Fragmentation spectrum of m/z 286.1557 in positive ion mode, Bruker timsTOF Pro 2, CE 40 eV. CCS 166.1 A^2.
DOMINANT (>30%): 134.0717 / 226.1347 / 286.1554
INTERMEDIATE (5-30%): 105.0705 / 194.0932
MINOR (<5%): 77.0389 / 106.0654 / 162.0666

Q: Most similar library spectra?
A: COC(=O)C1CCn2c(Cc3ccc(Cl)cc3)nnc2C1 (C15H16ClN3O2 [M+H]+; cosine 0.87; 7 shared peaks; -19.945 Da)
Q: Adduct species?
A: [M+H]+
Q: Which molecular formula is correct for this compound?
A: C16H19N3O2
Q: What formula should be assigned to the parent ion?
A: C16H20N3O2+
Q: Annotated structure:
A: COC(=O)C1CCn2c(Cc3ccccc3C)nnc2C1
